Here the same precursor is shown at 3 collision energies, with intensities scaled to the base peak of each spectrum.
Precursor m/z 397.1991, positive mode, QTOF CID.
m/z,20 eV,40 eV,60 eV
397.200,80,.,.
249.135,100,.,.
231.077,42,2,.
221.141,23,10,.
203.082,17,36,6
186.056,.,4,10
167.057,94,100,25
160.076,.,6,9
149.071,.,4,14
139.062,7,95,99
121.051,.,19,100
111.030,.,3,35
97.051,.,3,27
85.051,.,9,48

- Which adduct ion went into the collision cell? [M+H]+
- Which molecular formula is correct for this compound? C20H24N6O3
- 2D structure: COc1ccc(-c2noc(CCC(=O)Nc3ncn(C4CCCCC4)n3)n2)cc1
